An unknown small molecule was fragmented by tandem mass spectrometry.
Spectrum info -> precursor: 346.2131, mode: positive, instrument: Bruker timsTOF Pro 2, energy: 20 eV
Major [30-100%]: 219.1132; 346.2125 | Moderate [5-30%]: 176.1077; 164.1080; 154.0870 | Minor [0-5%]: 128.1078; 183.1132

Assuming [M+H]+, subtracting the adduct gives 346.2131 - 1.0073 = 345.2058 Da for the neutral.
Formula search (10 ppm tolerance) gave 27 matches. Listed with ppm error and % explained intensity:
C19H27N3O3 +1.7 ppm, 100%
C13H28N7O2P +4.7 ppm, 100%
C15H23N9O +9.5 ppm, 96%
Candidate C19H27N3O3 preferred (+1.7 ppm, RDBE 8); candidates such as C13H28N7O2P achieve the same coverage only with more heteroatom kinds.
Product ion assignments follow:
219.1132 C12H15N2O2+, loss of C7H13NO
176.1077 C11H14NO+, loss of C8H14N2O2
164.1080 C10H14NO+, loss of C9H14N2O2
154.0870 C8H12NO2+, loss of C11H16N2O
128.1078 C7H14NO+, loss of C12H14N2O2
Cleavage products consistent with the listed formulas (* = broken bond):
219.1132 *C(=O)NCc1ccccc1N1CCOCC1
176.1077 *Cc1ccccc1N1CCOCC1
164.1080 *c1ccccc1N1CCOCC1
154.0870 *C(=O)N1CCC2(CCOC2)C1
Verdict: O=C(NCc1ccccc1N1CCOCC1)N1CCC2(CCOC2)C1 (formula C19H27N3O3).
